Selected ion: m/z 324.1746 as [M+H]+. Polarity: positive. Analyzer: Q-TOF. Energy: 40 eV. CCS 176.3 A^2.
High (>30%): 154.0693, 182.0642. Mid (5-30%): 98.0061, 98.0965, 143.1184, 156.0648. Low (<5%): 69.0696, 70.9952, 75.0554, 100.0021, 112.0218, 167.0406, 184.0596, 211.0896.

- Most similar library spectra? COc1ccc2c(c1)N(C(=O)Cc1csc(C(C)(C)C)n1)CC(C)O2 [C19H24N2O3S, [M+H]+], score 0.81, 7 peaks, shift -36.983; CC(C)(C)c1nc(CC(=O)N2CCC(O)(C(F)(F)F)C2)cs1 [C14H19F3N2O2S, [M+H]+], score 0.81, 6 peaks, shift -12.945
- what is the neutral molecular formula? C16H25N3O2S
- Which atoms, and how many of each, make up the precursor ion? C16H26N3O2S+
- Annotation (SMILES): CC(C)(C)c1nc(CC(=O)N(CC(N)=O)C2CCCC2)cs1
- State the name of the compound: 2-(2-tert-butyl-1,3-thiazol-4-yl)-N-(carbamoylmethyl)-N-cyclopentylacetamide
